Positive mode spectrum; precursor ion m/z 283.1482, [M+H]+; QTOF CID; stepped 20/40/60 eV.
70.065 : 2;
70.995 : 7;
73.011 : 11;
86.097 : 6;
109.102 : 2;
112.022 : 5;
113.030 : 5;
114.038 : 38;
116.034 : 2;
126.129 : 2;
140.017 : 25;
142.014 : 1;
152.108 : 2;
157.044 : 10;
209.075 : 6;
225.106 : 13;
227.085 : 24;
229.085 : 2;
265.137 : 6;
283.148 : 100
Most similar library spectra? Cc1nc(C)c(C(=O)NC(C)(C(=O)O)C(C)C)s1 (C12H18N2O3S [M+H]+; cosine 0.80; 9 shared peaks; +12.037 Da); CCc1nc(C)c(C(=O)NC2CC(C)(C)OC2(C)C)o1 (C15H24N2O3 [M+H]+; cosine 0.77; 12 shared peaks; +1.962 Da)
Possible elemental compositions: C14H19F5 (+0.8 ppm), C14H22N2O2S (+2.6 ppm), C12H27O3PS (-3.3 ppm); 21 CHNOPSFCl formulas within 10 ppm
Which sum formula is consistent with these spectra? C14H22N2O2S
Annotated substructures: amide, thiazole
Structural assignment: Cc1nc(C)c(C(=O)NC2CC(C)(C)OC2(C)C)s1
Molecule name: 2,4-dimethyl-N-(2,2,5,5-tetramethyloxolan-3-yl)-1,3-thiazole-5-carboxamide
